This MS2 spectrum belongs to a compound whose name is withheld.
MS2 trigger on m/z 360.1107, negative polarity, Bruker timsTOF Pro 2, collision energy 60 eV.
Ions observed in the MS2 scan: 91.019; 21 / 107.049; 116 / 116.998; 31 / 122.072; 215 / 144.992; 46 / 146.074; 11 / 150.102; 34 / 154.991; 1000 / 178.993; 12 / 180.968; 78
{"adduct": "[M-H]-", "neutral_mass": "361.1193", "precursor_ion": "C18H19ClN3O3-", "fragments": "154.991 C7H4ClO2-, 122.072 C6H8N3-, 107.049 C7H7O-", "formula": "C18H20ClN3O3", "rdbe": "10", "groups": "amide; benzene ring; pyrazole; aryl chloride", "smiles": "Cn1nc(C2CCC2)cc1NC(=O)Cc1cc(Cl)c2c(c1)OCCO2"}
